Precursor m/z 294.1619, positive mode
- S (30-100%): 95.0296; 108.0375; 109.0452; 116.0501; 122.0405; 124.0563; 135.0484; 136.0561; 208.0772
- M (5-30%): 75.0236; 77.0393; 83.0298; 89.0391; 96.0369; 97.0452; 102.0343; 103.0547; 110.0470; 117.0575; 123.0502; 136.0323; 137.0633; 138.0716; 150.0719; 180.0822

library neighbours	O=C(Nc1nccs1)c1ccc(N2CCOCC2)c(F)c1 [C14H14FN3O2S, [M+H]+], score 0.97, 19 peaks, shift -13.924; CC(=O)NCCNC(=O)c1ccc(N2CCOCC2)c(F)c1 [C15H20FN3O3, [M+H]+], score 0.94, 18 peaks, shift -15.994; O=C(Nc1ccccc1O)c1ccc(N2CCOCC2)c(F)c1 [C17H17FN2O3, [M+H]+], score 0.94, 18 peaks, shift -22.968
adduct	[M+H]+
neutral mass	293.1540
candidate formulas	C8H20FN9S (-0.1 ppm), C15H20FN3O2 (+2.3 ppm), C15H23N3OS (-5.3 ppm), C18H19N3O (+6.2 ppm); 14 CHNOPSFCl formulas within 10 ppm
formula	C15H20FN3O2
fragments	208.0772 C11H11FNO2+; 136.0561 C8H7FN+; 122.0405 C7H5FN+; 109.0452 C7H6F+; 95.0296 C6H4F+
smiles	O=C(c1ccc(N2CCOCC2)c(F)c1)N1CCNCC1
instrument	Bruker timsTOF Pro 2
collision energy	60 eV
ccs	171.6
